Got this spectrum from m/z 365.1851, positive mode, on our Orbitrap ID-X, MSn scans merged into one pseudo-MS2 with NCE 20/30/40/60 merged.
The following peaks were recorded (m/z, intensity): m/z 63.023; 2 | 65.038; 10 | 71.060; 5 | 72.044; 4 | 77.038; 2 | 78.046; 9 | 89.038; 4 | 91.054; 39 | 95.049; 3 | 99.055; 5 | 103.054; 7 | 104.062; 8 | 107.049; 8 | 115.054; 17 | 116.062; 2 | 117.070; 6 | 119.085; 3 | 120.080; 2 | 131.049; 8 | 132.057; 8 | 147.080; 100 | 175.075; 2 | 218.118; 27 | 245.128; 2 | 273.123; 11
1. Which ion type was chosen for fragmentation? [M+H]+
2. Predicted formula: C22H24N2O3
3. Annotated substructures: amide; lactam; methoxy; benzene ring; piperazine
4. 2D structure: COc1ccc2c(c1)C(C(=O)N1CCNC(=O)C1c1ccccc1C)CC2
